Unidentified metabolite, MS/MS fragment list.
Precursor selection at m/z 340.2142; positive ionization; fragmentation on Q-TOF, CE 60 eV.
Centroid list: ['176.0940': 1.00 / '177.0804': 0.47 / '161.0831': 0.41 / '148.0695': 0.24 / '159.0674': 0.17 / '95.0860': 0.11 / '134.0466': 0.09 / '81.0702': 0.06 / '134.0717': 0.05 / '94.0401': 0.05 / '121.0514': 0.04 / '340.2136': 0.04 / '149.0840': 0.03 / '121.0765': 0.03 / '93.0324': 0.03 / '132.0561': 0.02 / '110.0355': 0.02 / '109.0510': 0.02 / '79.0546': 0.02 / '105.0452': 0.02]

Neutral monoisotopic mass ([M+H]+): 340.2142 - 1.0073 = 339.2069 Da
10 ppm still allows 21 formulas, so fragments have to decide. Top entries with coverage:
C16H26FN5O2 -0.4 ppm, 78%
C19H25N5O +3.0 ppm, 76%
C16H29N5OS -7.0 ppm, 70%
Parsimony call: C19H25N5O (+3.0 ppm, RDBE 10) beats C16H26FN5O2, which covers the fragments equally but needs more heteroatom kinds.
What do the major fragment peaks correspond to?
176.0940 C8H10N5+, loss of C11H16O
161.0831 C8H9N4+, loss of C11H17NO
159.0674 C8H7N4+, loss of C11H19NO
134.0717 C7H8N3+, loss of C12H18N2O
134.0466 C5H4N5+, loss of C14H22O
95.0860 C7H11+, loss of C12H15N5O
94.0401 C4H4N3+, loss of C15H22N2O
81.0702 C6H9+, loss of C13H17N5O
Fragment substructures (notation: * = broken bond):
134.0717 *c1cnc(C2CC2)nc1N
94.0401 *c1ncc(*)c(N)n1
81.0702 *C1CCCCC1*
The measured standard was 2-cyclopropyl-5-[5-(decahydronaphthalen-2-yl)-1,2,4-oxadiazol-3-yl]pyrimidin-4-amine (C19H25N5O), SMILES Nc1nc(C2CC2)ncc1-c1noc(C2CCC3CCCCC3C2)n1.
